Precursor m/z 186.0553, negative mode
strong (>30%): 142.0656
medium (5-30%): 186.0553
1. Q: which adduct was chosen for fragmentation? [M-H]-
2. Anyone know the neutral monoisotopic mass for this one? 187.0633
3. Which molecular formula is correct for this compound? C11H9NO2
4. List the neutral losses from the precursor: CO2 (carbon dioxide) to 142.0656
5. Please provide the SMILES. Cc1c(C(=O)O)cnc2ccccc12
6. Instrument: Orbitrap ID-X
7. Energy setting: NCE 20%
